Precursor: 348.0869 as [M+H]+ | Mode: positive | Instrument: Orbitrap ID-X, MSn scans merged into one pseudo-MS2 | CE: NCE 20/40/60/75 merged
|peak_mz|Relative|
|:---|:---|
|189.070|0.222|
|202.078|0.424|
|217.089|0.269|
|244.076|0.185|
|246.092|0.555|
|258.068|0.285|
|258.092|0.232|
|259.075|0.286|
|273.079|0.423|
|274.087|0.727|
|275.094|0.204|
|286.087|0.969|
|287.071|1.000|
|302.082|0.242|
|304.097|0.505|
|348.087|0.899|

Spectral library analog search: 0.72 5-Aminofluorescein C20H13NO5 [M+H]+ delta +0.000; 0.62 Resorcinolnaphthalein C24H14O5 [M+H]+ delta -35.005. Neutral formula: C20H13NO5. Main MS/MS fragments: 287.071 C19H11O3+, 286.087 C19H12NO2+, 274.087 C18H12NO2+. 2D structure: Nc1ccc2c(c1)C1(OC2=O)c2ccc(O)cc2Oc2cc(O)ccc21. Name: 6-Aminofluorescein.
